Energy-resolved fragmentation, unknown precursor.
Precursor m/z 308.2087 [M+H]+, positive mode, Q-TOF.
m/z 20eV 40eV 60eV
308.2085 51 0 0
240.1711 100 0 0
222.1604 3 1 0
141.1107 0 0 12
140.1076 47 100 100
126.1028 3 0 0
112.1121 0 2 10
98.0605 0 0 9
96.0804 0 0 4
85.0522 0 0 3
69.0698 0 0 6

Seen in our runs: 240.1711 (C12H22N3O2+) tops the low-energy scan, 140.1076 (C8H14NO+) tops the high-energy scan.
1. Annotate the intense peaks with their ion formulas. 240.1711 C12H22N3O2+; 140.1076 C8H14NO+; 112.1121 C7H14N+
2. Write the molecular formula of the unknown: C15H25N5O2
3. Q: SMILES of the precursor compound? CC(Cn1ccnc1)NC(=O)NCCN1CCCCCC1=O
4. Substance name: 3-[1-(1H-imidazol-1-yl)propan-2-yl]-1-[2-(2-oxoazepan-1-yl)ethyl]urea
